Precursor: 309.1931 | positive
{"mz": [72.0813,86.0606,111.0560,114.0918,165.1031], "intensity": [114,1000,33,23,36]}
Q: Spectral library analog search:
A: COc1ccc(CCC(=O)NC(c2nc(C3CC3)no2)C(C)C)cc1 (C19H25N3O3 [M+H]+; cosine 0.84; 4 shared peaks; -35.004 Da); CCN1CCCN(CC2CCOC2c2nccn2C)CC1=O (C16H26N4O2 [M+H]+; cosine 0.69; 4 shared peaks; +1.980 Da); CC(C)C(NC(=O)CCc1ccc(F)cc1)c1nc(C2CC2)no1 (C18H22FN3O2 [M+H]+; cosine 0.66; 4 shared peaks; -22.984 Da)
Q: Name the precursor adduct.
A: [M+H]+
Q: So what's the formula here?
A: C15H24N4O3
Q: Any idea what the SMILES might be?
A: CC(C)C(NC(=O)CC1COCCN1)c1nc(C2CC2)no1
Q: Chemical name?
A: N-[1-(3-cyclopropyl-1,2,4-oxadiazol-5-yl)-2-methylpropyl]-2-(morpholin-3-yl)acetamide
Q: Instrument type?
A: Bruker timsTOF Pro 2
Q: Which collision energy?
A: 40 eV
Q: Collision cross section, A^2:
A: 180.8
